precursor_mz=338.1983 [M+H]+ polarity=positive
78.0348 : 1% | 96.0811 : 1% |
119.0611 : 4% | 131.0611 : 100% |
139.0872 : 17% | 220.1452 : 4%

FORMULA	C19H23N5O
SMILES	c1ccn2c(CN3CCCCC3c3nnc(C4CCC4)o3)cnc2c1
INSTRUMENT	Bruker timsTOF Pro 2
COLLISION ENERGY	40 eV
CCS	186.3
